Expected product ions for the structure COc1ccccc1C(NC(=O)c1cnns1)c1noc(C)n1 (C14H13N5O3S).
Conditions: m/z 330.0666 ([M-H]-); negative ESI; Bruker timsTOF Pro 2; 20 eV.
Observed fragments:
  {83.026, 1.00} C3H3N2O-
  {84.987, 0.06} C2HN2S-
  {188.072, 0.03} C11H10NO2-
  {244.073, 0.08} C12H10N3O3-
  {330.067, 0.06} C14H12N5O3S-
Ion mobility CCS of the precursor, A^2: 179.4
